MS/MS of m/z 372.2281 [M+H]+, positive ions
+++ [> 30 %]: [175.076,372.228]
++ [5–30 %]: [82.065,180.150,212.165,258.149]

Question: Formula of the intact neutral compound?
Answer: C21H29N3O3
Question: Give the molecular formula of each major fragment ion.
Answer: 258.149 C16H20NO2+, 180.150 C10H18N3+, 175.076 C11H11O2+, 82.065 C5H8N+
Question: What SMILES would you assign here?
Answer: O=C1N(CC)CCN1C1CCN(C(=O)c2cccc(C3CCOC3)c2)CC1
Question: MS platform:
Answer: Orbitrap ID-X
Question: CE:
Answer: NCE 20
